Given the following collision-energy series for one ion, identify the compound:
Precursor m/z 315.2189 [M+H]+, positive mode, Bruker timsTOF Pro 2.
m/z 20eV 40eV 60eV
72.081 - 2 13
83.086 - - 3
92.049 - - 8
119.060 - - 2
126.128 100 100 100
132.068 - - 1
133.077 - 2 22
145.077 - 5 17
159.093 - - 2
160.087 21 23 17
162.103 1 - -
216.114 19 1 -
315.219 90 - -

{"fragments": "216.114 C12H14N3O+, 160.087 C9H10N3+, 145.077 C9H9N2+, 133.077 C8H9N2+, 126.128 C8H16N+, 72.081 C4H10N+", "formula": "C18H26N4O", "smiles": "C(=O)(NCc1nc2ccccc2n1C)C(C)N1CCCCCC1", "name": "2-(azepan-1-yl)-N-[(1-methyl-1H-1,3-benzodiazol-2-yl)methyl]propanamide"}
